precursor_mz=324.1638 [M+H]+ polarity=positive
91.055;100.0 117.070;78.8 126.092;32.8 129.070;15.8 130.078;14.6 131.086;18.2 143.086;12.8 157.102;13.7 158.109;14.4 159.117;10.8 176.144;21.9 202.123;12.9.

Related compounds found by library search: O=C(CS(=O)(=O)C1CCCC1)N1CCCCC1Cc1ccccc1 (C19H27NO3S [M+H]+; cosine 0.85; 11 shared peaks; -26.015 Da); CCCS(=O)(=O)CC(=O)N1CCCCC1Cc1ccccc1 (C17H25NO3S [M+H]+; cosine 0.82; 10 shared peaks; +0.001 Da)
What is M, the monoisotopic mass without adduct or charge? 323.1555
Formula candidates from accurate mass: C14H26FNO4S (-0.4 ppm), C17H25NO3S (+3.1 ppm), C14H24ClF2N3O (-3.3 ppm), C18H18FN5 (+5.9 ppm); 24 CHNOPSFCl formulas within 10 ppm
State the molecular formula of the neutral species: C17H25NO3S
Fragment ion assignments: 176.144 C12H18N+, 158.109 C12H14+, 131.086 C10H11+, 130.078 C10H10+, 129.070 C10H9+, 126.092 C7H12NO+, 117.070 C9H9+, 91.055 C7H7+
Substructure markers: 91.055 = benzyl/tropylium
2D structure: c1ccc(CC2CCCCN2C(=O)CS(=O)(=O)C(C)C)cc1
What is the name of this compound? 1-(2-benzylpiperidin-1-yl)-2-(propane-2-sulfonyl)ethan-1-one
Instrument: Bruker timsTOF Pro 2
Collision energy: 40 eV
Collision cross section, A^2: 170.0
